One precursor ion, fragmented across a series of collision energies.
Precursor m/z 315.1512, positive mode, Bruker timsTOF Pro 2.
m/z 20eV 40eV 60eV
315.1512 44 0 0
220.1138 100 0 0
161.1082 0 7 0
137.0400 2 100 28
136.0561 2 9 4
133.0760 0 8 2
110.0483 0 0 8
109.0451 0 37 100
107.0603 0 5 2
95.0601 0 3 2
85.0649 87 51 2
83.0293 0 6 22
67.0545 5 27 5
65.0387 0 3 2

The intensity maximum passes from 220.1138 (C13H15FNO+) at low energy to 109.0451 (C7H6F+) at high energy.
Which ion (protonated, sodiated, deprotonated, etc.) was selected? [M+H]+
Formula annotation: C18H19FN2O2
Proposed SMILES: Cc1cc(C(=O)N(CC2CCCO2)c2ccncc2)ccc1F
State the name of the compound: 4-fluoro-3-methyl-N-[(oxolan-2-yl)methyl]-N-(pyridin-4-yl)benzamide
